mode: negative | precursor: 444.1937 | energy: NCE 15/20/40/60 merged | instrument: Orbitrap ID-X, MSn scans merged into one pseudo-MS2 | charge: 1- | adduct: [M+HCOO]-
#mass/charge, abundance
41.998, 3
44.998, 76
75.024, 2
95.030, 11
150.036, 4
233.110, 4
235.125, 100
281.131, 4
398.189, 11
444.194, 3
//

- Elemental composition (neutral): C22H26FN3O3
- Putative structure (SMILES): c1cc(F)ccc1CNC(=O)C1CCN(C(=O)NCc2cccc(OC)c2)CC1
